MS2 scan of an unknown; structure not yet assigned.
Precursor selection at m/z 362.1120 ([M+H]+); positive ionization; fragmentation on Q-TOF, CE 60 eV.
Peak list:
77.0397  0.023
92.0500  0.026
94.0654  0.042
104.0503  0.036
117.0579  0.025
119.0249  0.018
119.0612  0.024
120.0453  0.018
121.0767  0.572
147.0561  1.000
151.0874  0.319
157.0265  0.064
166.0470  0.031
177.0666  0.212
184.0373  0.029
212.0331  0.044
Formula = C18H14F3N3O2
Smiles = O=C(Nc1cnc2c(c1)COCC2)c1cc2ccc(C(F)(F)F)cc2[nH]1
Name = N-{5H,7H,8H-pyrano[4,3-b]pyridin-3-yl}-6-(trifluoromethyl)-1H-indole-2-carboxamide
